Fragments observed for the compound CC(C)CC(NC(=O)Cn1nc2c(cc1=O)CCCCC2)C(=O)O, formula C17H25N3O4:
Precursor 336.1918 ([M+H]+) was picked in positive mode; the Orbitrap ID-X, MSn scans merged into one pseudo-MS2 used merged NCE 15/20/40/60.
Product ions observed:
- s, above 30% of base peak: 177.1023; 205.0971
- m, 5-30%: 120.0807; 134.0600; 148.0757; 149.1073
- w, below 5%: 79.0541; 91.0542
